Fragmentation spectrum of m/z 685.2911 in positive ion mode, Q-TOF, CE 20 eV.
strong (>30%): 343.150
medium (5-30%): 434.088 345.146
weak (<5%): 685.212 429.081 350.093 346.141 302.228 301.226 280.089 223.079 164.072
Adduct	[2M+H]+
Formula	C16H23FN2O3S
Smiles	CC(Cc1ccc(F)cc1)NC(=O)NCC1CCS(=O)(=O)CC1
